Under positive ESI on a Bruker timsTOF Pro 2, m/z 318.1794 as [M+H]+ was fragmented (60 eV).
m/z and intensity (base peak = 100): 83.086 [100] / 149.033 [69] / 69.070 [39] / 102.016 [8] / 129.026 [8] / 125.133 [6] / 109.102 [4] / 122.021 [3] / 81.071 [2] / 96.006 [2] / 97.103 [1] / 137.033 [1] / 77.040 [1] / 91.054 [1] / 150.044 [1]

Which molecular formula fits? C15H22F3N3O
Can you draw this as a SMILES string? CC1CCC(C)(C(=O)NCc2nc(C(F)(F)F)c[nH]2)C1(C)C
